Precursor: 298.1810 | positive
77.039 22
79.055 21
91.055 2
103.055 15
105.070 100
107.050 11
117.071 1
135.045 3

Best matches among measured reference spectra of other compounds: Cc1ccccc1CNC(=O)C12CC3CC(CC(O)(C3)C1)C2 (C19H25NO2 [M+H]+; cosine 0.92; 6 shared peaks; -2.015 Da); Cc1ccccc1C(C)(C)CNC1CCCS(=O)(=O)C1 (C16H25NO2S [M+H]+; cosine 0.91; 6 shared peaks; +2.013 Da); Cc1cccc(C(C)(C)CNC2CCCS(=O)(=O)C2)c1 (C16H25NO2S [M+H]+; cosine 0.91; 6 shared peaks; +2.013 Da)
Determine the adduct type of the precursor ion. [M+H]+
Formulas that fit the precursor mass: C12H23N7S (+0.5 ppm), C19H23NO2 (+2.8 ppm), C9H24FN7OS (-3.3 ppm), C14H23F4NO (+7.2 ppm); 18 CHNOPSFCl formulas within 10 ppm
Neutral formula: C19H23NO2
Which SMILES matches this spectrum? Cc1ccc(CC(C)N(C)Cc2ccc(C(=O)O)cc2)cc1
Instrument: Bruker timsTOF Pro 2
Collision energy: 60 eV
Collision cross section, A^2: 170.0
